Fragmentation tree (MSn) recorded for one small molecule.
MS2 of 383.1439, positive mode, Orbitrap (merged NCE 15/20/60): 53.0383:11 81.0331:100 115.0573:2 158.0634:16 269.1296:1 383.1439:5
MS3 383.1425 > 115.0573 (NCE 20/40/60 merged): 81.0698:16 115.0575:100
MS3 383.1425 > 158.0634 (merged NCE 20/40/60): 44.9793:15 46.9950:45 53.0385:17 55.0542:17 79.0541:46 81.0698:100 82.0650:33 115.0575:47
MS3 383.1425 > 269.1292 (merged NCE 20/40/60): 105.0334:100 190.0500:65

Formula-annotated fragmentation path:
C21H23N2O3S+ -(C15H12N2O3)-> C6H11S+
C21H23N2O3S+ -(C14H11NO2)-> C7H12NOS+
C21H23N2O3S+ -(C5H6OS)-> C16H17N2O2+
{"adduct": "[M+H]+", "formula": "C21H22N2O3S", "smiles": "O=C(c1cc(-c2ccccc2)on1)N1CCC(CSCc2ccco2)CC1"}
